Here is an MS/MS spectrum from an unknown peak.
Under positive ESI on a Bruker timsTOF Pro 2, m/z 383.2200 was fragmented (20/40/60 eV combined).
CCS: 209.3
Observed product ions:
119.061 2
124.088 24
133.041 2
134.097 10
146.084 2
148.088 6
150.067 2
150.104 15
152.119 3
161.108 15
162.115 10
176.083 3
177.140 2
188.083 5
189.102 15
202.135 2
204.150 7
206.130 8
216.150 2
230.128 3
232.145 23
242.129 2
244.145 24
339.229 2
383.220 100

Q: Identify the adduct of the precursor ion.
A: [M+H]+
Q: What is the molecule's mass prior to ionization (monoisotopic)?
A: 382.2117
Q: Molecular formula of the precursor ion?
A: C20H27N6O2+
Q: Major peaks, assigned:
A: 244.145 C14H18N3O+, 232.145 C13H18N3O+, 206.130 C11H16N3O+, 189.102 C11H13N2O+, 162.115 C10H14N2+, 161.108 C10H13N2+, 150.104 C8H12N3+, 124.088 C6H10N3+
Q: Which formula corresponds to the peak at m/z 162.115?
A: C10H14N2+
Q: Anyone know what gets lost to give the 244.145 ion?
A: C6H9N3O
Q: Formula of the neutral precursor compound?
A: C20H26N6O2
Q: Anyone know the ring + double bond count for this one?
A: 11
Q: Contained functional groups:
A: amide, lactam, aniline nitrogen, pyridine, pyrrolidine, pyrazole
Q: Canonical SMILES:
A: Cc1cc(N2CCC(NC(=O)c3ccnc(N4CCC(C)C4)c3)C2=O)n(C)n1
